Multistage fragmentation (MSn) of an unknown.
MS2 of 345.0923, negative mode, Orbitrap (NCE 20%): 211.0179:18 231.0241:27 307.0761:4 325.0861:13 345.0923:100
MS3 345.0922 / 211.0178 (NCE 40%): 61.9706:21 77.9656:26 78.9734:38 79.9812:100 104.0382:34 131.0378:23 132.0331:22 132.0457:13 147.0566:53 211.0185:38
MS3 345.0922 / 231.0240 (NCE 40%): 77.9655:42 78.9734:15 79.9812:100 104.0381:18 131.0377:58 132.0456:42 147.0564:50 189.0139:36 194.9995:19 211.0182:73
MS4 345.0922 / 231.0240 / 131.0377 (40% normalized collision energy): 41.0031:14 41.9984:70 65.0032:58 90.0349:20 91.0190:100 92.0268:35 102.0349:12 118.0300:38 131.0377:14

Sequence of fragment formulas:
C14H18FN2O5S-, minus C6H11FO2 gives C8H7N2O3S-
C14H18FN2O5S-, minus C6H10O2 gives C8H8FN2O3S-, minus FH3NO2S gives C8H5NO-
Question: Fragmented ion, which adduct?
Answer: [M-H]-
Question: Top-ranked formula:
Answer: C14H19FN2O5S
Question: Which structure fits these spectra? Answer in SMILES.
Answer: CC(=O)Nc1cc(S(=O)(=O)NC(C)(C)CCC(=O)O)ccc1F
Question: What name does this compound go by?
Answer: 4-(3-acetamido-4-fluorobenzenesulfonamido)-4-methylpentanoic acid
